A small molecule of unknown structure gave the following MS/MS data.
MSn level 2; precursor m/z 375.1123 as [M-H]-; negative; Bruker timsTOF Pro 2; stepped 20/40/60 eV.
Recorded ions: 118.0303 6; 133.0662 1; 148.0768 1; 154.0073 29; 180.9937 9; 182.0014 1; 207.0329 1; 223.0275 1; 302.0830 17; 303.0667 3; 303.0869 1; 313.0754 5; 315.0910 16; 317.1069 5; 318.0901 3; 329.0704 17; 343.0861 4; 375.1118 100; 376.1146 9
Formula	C19H21ClN2O4
Groups	amide, methoxy, secondary amine, benzene ring, aryl chloride
Smiles	COc1cc(CNC2COc3ccccc3C2)cc(Cl)c1OCC(N)=O
